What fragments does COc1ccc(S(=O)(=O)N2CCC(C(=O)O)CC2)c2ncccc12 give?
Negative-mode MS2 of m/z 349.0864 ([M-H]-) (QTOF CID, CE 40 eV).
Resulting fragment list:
strong (>30%): 143.0375 158.0609 [C10H8NO-] 159.0325 171.0566 222.0235 [C10H8NO3S-] 235.0193 [C10H7N2O3S-]
medium (5-30%): 63.9622 [O2S-] 158.0478 196.0766 206.9997 [C9H5NO3S-] 237.0333 [C10H9N2O3S-]
weak (<5%): 115.0421 148.0439 [C5H10NO2S-] 170.0593 174.0551 226.1091 305.0947 [C15H17N2O3S-] 349.0855 [C16H17N2O5S-]
Ion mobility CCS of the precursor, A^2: 181.8
